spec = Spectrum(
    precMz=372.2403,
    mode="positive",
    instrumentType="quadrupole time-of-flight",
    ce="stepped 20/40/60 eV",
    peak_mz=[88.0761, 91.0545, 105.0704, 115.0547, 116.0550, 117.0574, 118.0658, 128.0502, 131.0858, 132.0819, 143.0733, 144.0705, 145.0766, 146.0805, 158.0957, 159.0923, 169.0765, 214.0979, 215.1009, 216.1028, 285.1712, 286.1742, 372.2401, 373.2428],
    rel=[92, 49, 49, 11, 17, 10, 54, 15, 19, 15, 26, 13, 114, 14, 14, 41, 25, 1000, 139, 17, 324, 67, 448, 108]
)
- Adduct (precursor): [M+H]+
- Parent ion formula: C20H30N5O2+
- Major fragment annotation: 285.1712 C16H21N4O+, 214.0979 C12H12N3O+, 105.0704 C8H9+, 91.0545 C7H7+, 88.0761 C4H10NO+
- Predicted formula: C20H29N5O2
- SMILES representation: Cc1ccc(-n2nc(C)c(C(=O)NCC(C)(C)N3CCOCC3)n2)c(C)c1
